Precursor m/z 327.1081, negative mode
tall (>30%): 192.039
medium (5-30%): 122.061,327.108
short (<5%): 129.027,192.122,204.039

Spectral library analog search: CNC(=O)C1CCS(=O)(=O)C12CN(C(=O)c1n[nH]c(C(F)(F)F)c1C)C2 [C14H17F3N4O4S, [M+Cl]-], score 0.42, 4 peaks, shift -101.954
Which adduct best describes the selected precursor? [M-H]-
Enter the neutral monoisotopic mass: 328.1147
Formula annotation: C14H15F3N4O2
Tentative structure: Cc1cc(C)c(CNC(=O)Cn2ccc(C(F)(F)F)n2)c(=O)[nH]1
MS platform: Bruker timsTOF Pro 2
Which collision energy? stepped 20/40/60 eV
Collision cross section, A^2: 176.0
